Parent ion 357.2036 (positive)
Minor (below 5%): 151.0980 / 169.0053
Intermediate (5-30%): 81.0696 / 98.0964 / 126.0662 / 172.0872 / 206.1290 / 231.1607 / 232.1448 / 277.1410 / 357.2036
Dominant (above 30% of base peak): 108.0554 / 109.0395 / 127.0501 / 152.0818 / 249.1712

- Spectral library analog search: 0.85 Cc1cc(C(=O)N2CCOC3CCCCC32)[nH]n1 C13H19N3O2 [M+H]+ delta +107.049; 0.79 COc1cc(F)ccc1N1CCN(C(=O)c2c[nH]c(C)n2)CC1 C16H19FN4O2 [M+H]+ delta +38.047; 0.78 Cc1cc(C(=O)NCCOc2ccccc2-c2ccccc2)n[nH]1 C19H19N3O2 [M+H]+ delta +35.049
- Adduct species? [M+H]+
- Which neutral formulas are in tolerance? C16H33ClO6 (-0.7 ppm), C18H24N6O2 (+0.7 ppm), C18H32N2OS2 (+2.0 ppm), C23H26F2O (+3.2 ppm); 23 CHNOPSFCl formulas within 5 ppm
- What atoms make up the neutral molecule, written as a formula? C18H24N6O2
- Main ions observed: 249.1712 C13H21N4O+, 206.1290 C11H16N3O+, 152.0818 C7H10N3O+, 109.0395 C5H5N2O+, 108.0554 C5H6N3+
- Structure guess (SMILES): Cc1cn[nH]c1C(=O)N1CCN(C(=O)c2[nH]ncc2C)C2CCCCC21
- What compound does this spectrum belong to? (4aR,8aR)-1,4-bis(4-methyl-1H-pyrazole-3-carbonyl)-decahydroquinoxaline
- MS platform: Orbitrap ID-X
- Energy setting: stepped or merged NCE 20/30/60
